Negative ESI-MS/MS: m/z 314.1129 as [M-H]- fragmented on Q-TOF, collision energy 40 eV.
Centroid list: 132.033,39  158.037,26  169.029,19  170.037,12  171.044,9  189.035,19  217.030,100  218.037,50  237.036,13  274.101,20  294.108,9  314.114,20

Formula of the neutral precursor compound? C14H16F3N3O2. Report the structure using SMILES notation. CCCCN(CC(F)(F)F)C(=O)c1ccc2[nH]c(=O)[nH]c2c1.
